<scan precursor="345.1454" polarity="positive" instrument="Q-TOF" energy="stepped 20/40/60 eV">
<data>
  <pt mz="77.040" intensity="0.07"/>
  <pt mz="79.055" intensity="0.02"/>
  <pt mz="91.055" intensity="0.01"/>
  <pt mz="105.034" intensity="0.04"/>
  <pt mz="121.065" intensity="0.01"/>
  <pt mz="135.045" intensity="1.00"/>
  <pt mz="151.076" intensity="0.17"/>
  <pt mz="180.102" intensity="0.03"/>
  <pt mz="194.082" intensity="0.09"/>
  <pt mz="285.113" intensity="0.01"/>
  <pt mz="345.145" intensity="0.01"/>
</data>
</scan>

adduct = [M+H]+
formula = C18H20N2O5
smiles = COc1cc(CNC(=O)NCc2ccc3c(c2)OCO3)cc(OC)c1
